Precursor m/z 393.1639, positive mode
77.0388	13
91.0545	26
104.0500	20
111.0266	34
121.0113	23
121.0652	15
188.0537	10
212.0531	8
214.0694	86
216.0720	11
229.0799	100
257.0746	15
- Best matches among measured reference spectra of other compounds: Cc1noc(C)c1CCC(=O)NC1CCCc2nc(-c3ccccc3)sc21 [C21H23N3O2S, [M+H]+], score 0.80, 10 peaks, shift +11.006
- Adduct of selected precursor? [M+H]+
- Which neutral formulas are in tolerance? C23H24N2O2S (+2.0 ppm), C19H24N2O7 (-4.4 ppm), C13H26ClN8O2P (-9.9 ppm); 131 CHNOPSFCl formulas within 10 ppm
- Give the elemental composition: C23H24N2O2S
- Telltale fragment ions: 91.0545 = benzyl/tropylium; 77.0388 = phenyl
- Structure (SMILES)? COc1ccccc1CCC(=O)NC1CCCc2nc(-c3ccccc3)sc21
- MS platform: Bruker timsTOF Pro 2
- Which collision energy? 60 eV
- Collision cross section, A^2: 189.4
